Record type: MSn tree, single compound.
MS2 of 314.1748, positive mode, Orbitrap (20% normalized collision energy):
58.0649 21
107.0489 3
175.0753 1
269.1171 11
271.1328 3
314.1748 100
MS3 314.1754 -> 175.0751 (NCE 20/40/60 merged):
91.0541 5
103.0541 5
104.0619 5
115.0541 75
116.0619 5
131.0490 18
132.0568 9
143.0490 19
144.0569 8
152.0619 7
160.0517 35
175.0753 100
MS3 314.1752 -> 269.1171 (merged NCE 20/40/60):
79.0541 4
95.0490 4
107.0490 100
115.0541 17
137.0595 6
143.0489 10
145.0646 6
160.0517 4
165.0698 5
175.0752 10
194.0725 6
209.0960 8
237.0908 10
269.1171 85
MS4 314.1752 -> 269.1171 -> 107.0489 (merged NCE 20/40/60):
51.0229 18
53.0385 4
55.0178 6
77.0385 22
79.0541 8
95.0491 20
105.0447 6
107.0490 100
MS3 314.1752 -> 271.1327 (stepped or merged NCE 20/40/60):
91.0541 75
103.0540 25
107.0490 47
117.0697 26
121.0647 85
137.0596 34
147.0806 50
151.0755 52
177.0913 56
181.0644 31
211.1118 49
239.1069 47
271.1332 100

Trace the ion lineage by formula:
C19H24NO3+ -(C8H13NO)-> C11H11O2+
C19H24NO3+ -(C2H7N)-> C17H17O3+ -(C10H10O2)-> C7H7O+
C19H24NO3+ -(C2H5N)-> C17H19O3+
Adduct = [M]+
Formula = C19H24NO3+
Np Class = Alkaloids / Tyrosine alkaloids / Isoquinoline alkaloids
Smiles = COc1cc2c(cc1O)CC[N+](C)(C)C2Cc1ccc(O)cc1
Name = Lotusine
Reported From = Nelumbo nucifera, Magnolia officinalis
